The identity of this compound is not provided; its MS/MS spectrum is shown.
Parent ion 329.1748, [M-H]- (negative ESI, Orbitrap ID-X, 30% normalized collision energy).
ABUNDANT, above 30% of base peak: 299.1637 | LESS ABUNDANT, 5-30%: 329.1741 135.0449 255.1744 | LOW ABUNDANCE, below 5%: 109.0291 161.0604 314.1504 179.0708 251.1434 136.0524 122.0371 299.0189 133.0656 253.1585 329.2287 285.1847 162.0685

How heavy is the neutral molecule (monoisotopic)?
330.1831
Give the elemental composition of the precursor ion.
C20H25O4-
Annotate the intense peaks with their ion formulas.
299.1637 C19H23O3-, 255.1744 C18H23O-, 161.0604 C10H9O2-, 135.0449 C8H7O2-, 109.0291 C6H5O2-
State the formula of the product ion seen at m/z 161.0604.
C10H9O2-
Detected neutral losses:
CH2O (formaldehyde) to 299.1637
Which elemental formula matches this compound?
C20H26O4
Rings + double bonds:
8
Assigned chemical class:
Linear diarylheptanoids
NPClassifier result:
Shikimates and Phenylpropanoids > Diarylheptanoids > Linear diarylheptanoids
Can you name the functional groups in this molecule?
phenol; alcohol; methoxy; benzene ring
Title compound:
1-(4-hydroxy-3-methoxyphenyl)-7-phenylheptane-3,5-diol
Top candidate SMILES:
COc1cc(CCC(O)CC(O)CCc2ccccc2)ccc1O
Which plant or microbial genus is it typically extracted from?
Alpinia
